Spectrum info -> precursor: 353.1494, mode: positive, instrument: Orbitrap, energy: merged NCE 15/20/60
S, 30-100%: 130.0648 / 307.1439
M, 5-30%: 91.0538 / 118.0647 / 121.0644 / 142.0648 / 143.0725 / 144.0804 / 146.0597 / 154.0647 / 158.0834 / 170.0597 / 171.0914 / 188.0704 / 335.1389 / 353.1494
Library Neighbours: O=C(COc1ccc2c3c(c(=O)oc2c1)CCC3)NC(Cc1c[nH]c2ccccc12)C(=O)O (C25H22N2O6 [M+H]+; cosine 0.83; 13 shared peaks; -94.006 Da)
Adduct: [M+H]+
Candidate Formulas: C20H20N2O4 (-0.5 ppm), C8H20F4N8OS (+1.2 ppm), C15H20F4N2O3 (+3.2 ppm); 37 CHNOPSFCl formulas within 5 ppm
Formula: C20H20N2O4
Fragments: 307.1439 C19H19N2O2+, 188.0704 C11H10NO2+, 144.0804 C10H10N+, 130.0648 C9H8N+, 91.0538 C7H7+
Neutral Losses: CH2O2 (formic acid (or H2O + CO)) to 307.1439
Diagnostic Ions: 130.0648 = indolylmethyl (quinolinium)
Groups: carboxylic acid; amide; benzene ring; indole
Smiles: Cc1ccccc1OCC(=O)NC(Cc1c[nH]c2ccccc12)C(=O)O
Name: 3-indol-3-yl-2-[2-(2-methylphenoxy)acetylamino]propanoic acid
